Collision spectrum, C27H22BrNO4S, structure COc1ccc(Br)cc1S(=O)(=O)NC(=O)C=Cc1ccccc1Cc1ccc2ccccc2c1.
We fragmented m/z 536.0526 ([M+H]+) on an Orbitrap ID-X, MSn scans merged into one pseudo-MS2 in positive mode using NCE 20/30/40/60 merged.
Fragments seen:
big peaks (above 30% of base peak): 141.0699,115.0542,228.0935,229.1016
small peaks (below 5%): 91.0542,227.0856,63.0229
